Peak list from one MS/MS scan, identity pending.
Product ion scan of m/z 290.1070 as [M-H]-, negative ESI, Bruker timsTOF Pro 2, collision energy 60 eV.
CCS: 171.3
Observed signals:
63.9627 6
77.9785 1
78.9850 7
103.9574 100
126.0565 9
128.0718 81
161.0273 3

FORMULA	C12H21NO5S
SMILES	CC(C)(C)S(=O)(=O)CC(=O)N1CCC(C(=O)O)CC1
